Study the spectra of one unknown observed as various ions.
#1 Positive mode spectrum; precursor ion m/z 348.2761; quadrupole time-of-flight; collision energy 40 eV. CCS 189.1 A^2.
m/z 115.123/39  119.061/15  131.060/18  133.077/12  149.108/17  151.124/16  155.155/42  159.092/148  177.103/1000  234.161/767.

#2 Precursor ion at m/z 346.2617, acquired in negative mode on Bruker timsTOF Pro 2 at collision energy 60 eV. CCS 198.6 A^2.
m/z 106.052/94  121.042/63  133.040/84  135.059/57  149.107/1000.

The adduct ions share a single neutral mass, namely 347.2688 from 348.2761 as [M+H]+, 347.2690 from 346.2617 as [M-H]-.
{"formula": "C19H33N5O", "fragments": "from the [M+H]+ precursor, 234.161 C13H20N3O+; 177.103 C10H13N2O+; 159.092 C10H11N2+; 155.155 C9H19N2+; 115.123 C6H15N2+", "smiles": "CCN1CCN(C(C)CNC(=O)c2c[nH]nc2C2CCCCC2)CC1"}
